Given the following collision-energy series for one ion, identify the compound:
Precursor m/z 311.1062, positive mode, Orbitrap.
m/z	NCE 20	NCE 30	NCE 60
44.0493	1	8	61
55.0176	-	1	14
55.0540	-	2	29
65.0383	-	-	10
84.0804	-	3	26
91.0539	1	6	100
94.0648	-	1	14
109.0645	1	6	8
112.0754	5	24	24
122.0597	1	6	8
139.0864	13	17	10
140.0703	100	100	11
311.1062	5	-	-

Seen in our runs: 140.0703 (C7H10NO2+) tops the low-energy scan, 91.0539 (C7H7+) tops the high-energy scan.
Q: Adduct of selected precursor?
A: [M+H]+
Q: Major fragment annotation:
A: 140.0703 C7H10NO2+, 139.0864 C7H11N2O+, 112.0754 C6H10NO+, 94.0648 C6H8N+, 91.0539 C7H7+, 84.0804 C5H10N+, 65.0383 C5H5+, 55.0540 C4H7+
Q: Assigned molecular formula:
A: C14H18N2O4S
Q: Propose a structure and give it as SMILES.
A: Cc1ccccc1S(=O)(=O)NC(=O)C1CCN(C)C(=O)C1
